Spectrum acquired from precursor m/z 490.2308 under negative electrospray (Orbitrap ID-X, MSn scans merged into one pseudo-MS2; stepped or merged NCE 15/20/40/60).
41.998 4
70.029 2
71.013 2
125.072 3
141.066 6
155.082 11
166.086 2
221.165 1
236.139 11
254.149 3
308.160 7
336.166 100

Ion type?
[M+HCOO]-
Formula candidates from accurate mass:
C22H31N5O5 (+0.2 ppm), C23H35N5S2 (-1.8 ppm), C21H34F2N3O3P (+4.5 ppm), C16H33F2N5O7 (-5.0 ppm); 51 CHNOPSFCl formulas within 5 ppm
What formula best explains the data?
C22H31N5O5
Are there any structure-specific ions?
41.998 = cyanate
Compound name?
Z-Lvg-chn2
Elucidated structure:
CC(C)CC(NC(=O)OCc1ccccc1)C(=O)NC(C(=O)NCC(=O)C=[N+]=[N-])C(C)C
